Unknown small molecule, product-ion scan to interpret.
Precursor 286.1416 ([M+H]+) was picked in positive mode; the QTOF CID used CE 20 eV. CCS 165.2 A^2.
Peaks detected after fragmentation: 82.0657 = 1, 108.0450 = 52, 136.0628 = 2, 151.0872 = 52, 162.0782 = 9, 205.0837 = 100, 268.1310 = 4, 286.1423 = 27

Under [M+H]+, neutral M equals 286.1416 - 1.0073 = 285.1343 Da.
Formula: C13H15N7O, +1.8 ppm, RDBE 10 (one of 25 candidates at 10 ppm).
What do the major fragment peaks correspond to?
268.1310 C13H14N7+, loss of water (H2O)
205.0837 C8H9N6O+, loss of C5H7N
162.0782 C7H8N5+, loss of C6H8N2O
151.0872 C8H11N2O+, loss of C5H5N5
108.0450 C6H6NO+, loss of C7H10N6
For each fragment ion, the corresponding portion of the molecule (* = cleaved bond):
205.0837 *C(=O)NCCNc1ncc2[nH]ncc2n1
162.0782 *CCNc1ncc2[nH]ncc2n1
151.0872 *CCNC(=O)c1cccn1C
108.0450 *C(=O)c1cccn1C
Taken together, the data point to 1-methyl-N-[2-({1H-pyrazolo[4,3-d]pyrimidin-5-yl}amino)ethyl]-1H-pyrrole-2-carboxamide (C13H15N7O; c1(NCCNC(=O)c2cccn2C)ncc2[nH]ncc2n1).
Caveat: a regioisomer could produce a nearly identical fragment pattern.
